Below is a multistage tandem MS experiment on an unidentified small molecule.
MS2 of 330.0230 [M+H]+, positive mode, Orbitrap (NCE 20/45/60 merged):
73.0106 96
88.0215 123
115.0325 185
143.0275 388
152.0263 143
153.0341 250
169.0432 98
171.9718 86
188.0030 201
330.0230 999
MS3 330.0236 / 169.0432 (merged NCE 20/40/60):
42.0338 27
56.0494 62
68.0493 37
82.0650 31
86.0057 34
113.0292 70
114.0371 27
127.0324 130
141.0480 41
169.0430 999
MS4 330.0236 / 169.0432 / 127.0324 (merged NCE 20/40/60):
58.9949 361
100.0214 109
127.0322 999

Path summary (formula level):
C13H14Cl2N3OS+, minus C6H5Cl2N gives C7H9N2OS+, minus C2H2O gives C5H7N2S+
FORMULA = C13H13Cl2N3OS
SMILES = c1(N2CCN(C3=NC(=O)CS3)CC2)ccc(Cl)c(Cl)c1
